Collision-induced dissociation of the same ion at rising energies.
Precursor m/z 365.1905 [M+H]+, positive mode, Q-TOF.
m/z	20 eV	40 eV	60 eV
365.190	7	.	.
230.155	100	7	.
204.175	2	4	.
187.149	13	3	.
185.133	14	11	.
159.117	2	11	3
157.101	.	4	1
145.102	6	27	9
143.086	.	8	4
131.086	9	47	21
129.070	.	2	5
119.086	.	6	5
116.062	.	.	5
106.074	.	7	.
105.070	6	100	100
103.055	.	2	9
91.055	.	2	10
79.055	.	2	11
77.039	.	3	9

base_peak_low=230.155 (C15H20NO+); base_peak_high=105.070 (C8H9+)
{"formula": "C19H28N2O3S", "smiles": "Cc1ccc(CCC2CCN(C(=O)NC3CCS(=O)(=O)C3)CC2)cc1"}
